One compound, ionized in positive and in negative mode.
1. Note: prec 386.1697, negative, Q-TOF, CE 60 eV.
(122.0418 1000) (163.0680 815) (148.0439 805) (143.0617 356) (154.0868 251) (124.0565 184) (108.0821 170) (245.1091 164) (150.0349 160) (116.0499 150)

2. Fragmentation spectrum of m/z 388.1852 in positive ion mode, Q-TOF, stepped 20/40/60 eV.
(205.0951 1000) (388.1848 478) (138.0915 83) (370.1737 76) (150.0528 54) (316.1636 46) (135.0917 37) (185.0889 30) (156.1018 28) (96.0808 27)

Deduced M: 387.1770 from 386.1697 as [M-H]-, 387.1779 from 388.1852 as [M+H]+.
Predicted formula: C18H24F3N3O3
Which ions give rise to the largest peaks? from the [M-H]- precursor, 163.0680 C9H8FN2-, 154.0868 C8H12NO2-, 143.0617 C9H7N2-, 116.0499 C8H6N-, 108.0821 C7H10N-
Proposed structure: Cc1nn(CC(F)(F)F)c(C)c1C(C)C(=O)N1CCCC2(CC2C(=O)O)C1
